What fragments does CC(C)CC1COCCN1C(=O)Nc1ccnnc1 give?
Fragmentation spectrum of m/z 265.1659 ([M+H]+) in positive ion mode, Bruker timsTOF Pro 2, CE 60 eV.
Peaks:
**+++ (> 30 %)** 122.0352 [C5H4N3O+]
**++ (5–30 %)** 70.0292 [C3H4NO+], 88.0402 [C3H6NO2+], 95.0246 [C4H3N2O+]
**+ (≤ 5 %)** 67.0294 [C3H3N2+], 72.0444 [C3H6NO+], 86.0602 [C4H8NO+], 96.0563 [C4H6N3+], 97.0401 [C4H5N2O+], 114.0552 [C5H8NO2+]
Collision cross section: 167.5
